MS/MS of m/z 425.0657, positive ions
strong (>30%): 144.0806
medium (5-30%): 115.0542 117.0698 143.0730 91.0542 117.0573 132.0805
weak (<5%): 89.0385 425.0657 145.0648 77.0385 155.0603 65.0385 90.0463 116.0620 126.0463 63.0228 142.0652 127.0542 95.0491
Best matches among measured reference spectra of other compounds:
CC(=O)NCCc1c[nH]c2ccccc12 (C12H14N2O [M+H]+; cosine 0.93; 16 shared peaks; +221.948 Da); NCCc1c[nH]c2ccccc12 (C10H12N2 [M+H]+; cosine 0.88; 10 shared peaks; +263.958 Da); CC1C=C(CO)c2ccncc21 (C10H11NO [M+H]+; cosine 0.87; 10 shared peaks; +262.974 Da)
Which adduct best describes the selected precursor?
[M+H]+
Neutral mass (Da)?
424.0585
Which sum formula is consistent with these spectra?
C18H20N2O4S3
Which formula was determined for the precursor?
C18H21N2O4S3+
Seeing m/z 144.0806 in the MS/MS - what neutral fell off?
C8H11NO4S3
Key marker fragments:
77.0385 = phenyl
Candidate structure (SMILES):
O=S1(=O)CC(NCCc2c[nH]c3ccccc23)C(S(=O)(=O)c2cccs2)C1
Which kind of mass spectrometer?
Orbitrap ID-X, MSn scans merged into one pseudo-MS2
Which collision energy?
merged NCE 15/20/40/60
